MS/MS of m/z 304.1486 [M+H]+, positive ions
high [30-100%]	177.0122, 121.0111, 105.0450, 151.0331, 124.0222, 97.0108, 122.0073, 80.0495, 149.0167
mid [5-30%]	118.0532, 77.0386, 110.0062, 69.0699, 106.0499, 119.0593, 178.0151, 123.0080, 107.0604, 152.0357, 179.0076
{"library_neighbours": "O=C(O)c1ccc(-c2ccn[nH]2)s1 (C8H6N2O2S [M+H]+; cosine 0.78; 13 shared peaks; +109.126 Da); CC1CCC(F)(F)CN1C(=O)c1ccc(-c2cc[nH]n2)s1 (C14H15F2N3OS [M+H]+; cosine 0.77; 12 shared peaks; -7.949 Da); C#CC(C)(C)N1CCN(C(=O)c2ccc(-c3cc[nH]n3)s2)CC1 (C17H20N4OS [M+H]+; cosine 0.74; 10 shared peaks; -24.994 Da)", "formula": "C16H21N3OS", "precursor_ion": "C16H22N3OS+", "smiles": "CC1CCC(NC(=O)c2ccc(-c3cc[nH]n3)s2)C(C)C1", "instrument": "Bruker timsTOF Pro 2", "collision_energy": "60 eV", "ccs": "176.1"}
